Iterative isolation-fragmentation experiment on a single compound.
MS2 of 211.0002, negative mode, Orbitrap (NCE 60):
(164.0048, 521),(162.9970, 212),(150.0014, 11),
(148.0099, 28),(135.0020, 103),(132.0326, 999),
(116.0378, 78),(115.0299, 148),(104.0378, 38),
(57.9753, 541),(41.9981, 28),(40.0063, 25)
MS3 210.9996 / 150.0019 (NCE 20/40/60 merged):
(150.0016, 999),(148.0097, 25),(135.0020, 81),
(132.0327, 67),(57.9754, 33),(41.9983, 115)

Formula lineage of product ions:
C8H7N2OS2-, minus CH3NS gives C7H4NOS-
1. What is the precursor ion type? [M-H]-
2. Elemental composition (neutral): C8H8N2OS2
3. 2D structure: CSC1=N[S+]([O-])c2ccccc2N1
